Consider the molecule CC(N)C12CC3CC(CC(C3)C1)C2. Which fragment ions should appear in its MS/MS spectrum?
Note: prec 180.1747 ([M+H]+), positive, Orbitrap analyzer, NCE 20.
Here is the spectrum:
abundant (30-100%): 163.1484 [C12H19+] 180.1750 [C12H22N+] | less abundant (5-30%): 81.0699 [C6H9+]
